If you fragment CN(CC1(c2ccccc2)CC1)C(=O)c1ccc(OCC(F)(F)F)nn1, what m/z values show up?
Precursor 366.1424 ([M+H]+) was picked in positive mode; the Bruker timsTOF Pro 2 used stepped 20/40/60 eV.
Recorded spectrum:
m/e = 77.0391,91.0545,103.0547,115.0547,116.0623,129.0704,131.0861,177.0280,205.0227,218.0544,236.0650,248.0650,366.1439
Height = 3.2,48.5,45.6,4.8,11.0,8.9,100.0,6.6,5.6,15.7,35.9,13.3,8.2
label = C6H5+,C7H7+,C8H7+,C9H7+,-,C10H9+,C10H11+,C6H4F3N2O+,C7H4F3N2O2+,C8H7F3N3O+,C8H9F3N3O2+,C9H9F3N3O2+,C18H19F3N3O2+
CCS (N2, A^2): 177.1
